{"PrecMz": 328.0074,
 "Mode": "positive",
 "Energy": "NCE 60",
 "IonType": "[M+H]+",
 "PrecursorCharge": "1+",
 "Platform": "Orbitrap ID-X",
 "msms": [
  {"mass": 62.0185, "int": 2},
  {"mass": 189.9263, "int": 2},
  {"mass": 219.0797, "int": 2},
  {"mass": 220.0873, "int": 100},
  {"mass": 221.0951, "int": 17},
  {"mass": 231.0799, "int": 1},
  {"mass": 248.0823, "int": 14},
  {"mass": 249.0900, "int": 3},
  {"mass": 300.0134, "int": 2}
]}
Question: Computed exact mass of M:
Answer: 327.0007
Question: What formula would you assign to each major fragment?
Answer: 248.0823 C15H10N3O+, 221.0951 C14H11N3+, 220.0873 C14H10N3+
Question: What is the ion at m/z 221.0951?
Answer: C14H11N3+
Question: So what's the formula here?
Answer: C15H10BrN3O
Question: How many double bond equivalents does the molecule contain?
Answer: 12
Question: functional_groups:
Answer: lactam, benzene ring, pyridine, indole, aryl bromide
Question: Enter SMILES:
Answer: O=C1Cc2c([nH]c3ccc(Br)cc23)-c2ncccc2N1
Question: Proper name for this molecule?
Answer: 1-Azakenpaullone
